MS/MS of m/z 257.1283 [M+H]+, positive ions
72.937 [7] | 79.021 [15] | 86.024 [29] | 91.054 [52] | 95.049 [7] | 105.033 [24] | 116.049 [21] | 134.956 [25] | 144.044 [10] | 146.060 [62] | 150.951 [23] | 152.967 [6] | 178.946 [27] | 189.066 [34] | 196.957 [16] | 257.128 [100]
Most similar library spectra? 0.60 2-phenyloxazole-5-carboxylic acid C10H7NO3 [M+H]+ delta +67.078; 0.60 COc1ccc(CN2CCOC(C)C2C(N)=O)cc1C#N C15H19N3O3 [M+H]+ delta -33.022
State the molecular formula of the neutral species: C15H16N2O2
Translate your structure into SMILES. O=C(NC1CCCC1)c1cnc(-c2ccccc2)o1
MS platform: Orbitrap ID-X
Energy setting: merged NCE 20/30/45/60
